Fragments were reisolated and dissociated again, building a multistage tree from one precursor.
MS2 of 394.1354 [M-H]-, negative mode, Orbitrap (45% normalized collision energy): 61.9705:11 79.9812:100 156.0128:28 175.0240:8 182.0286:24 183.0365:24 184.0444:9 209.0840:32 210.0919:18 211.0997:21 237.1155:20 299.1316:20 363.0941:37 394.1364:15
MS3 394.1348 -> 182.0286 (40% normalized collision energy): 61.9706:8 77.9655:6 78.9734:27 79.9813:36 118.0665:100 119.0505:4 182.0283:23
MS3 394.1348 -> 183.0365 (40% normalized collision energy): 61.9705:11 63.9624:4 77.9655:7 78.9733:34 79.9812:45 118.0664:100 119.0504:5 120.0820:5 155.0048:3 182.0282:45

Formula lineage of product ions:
C20H20N5O2S- -(C12H12N4)-> C8H8NO2S-
C20H20N5O2S- -(C12H11N4)-> C8H9NO2S-
Q: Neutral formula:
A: C20H21N5O2S
Q: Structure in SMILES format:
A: CC(Nc1nc(-c2cccnc2)nc2c1CCC2)c1cccc(S(N)(=O)=O)c1
